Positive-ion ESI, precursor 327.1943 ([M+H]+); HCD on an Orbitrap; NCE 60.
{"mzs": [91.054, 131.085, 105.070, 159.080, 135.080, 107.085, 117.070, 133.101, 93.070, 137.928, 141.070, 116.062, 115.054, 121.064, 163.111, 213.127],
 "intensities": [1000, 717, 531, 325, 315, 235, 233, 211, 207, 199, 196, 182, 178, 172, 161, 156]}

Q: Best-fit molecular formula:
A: C21H26O3
Q: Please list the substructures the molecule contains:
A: carboxylic acid; methoxy; benzene ring
Q: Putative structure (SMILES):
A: COc1cc(C)c(C=CC(C)=CC=CC(C)=CC(=O)O)c(C)c1C
Q: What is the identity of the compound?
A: Acitretin
